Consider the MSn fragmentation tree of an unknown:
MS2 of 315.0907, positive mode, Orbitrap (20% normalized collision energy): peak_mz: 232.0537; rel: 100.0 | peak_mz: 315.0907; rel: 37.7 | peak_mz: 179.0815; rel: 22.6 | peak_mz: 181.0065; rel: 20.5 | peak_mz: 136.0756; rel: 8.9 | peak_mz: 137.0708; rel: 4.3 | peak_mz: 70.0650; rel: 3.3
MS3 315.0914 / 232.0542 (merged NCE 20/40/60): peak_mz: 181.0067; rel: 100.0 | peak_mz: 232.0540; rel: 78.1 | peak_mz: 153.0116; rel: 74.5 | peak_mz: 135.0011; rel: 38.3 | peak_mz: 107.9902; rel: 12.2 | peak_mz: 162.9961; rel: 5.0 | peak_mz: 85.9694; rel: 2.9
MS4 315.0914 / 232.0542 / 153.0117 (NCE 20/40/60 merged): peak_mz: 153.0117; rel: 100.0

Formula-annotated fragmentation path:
C15H15N4O2S+, minus C4H5NO gives C11H10N3OS+
ADDUCT: [M+H]+
FORMULA: C15H14N4O2S
SMILES: c1c(C2CCCN2C(=O)c2nc3cccnc3s2)noc1C
